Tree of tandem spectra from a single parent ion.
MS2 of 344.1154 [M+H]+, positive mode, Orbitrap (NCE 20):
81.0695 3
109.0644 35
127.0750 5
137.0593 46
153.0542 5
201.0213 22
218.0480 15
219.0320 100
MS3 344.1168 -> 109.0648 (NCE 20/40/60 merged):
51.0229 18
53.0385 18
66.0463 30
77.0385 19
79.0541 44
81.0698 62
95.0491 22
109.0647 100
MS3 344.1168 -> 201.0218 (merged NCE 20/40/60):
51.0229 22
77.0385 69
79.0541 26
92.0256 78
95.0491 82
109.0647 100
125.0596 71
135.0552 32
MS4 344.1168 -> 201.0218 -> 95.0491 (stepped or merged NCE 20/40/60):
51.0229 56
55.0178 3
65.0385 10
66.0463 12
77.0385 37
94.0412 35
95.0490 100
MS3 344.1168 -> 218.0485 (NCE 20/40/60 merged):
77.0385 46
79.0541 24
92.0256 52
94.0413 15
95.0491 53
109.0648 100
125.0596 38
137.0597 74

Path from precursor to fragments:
C15H22NO6S+ -(C8H13NO5S)-> C7H9O+
C15H22NO6S+ -(C7H13NO2)-> C8H9O4S+ -(C2H2O3S)-> C6H7O+
C15H22NO6S+ -(C7H10O2)-> C8H12NO4S+
Formula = C15H21NO6S
Smiles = COc1ccc(OC)c(S(=O)(=O)NC2(CC(=O)O)CCCC2)c1
